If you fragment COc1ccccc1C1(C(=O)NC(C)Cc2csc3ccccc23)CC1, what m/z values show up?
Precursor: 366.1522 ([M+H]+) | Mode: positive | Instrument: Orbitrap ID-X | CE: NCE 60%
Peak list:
tall, above 30% of base peak at m/z 91.054 [C7H7+] / 147.080 [C10H11O+].
medium, 5-30% at m/z 107.049 [C7H7O+] / 119.085 [C9H11+] / 132.057 [C9H8O+] / 142.078 / 147.026 [C9H7S+] / 175.058 [C11H11S+].
short, below 5% at m/z 115.054 [C9H7+] / 117.070 [C9H9+] / 129.070 [C10H9+] / 134.018 [C8H6S+].
